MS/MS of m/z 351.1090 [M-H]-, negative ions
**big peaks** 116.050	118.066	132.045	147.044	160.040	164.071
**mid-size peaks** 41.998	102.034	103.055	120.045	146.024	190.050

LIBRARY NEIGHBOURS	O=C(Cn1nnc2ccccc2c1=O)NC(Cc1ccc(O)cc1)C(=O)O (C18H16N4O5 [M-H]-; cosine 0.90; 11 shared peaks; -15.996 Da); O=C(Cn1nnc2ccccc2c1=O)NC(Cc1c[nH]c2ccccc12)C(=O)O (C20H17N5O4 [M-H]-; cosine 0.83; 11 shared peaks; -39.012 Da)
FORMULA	C18H16N4O4
FRAGMENTS	147.044 C9H7O2-; 118.066 C8H8N-; 116.050 C8H6N-
DIAGNOSTIC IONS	41.998 = cyanate
SMILES	O=C(Cn1nnc2ccccc2c1=O)NC(Cc1ccccc1)C(=O)O
NAME	(2S)-2-[[2-(4-oxo-1,2,3-benzotriazin-3-yl)acetyl]amino]-3-phenylpropanoic acid
INSTRUMENT	Orbitrap ID-X, MSn scans merged into one pseudo-MS2
COLLISION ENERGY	stepped or merged NCE 20/30/40/60
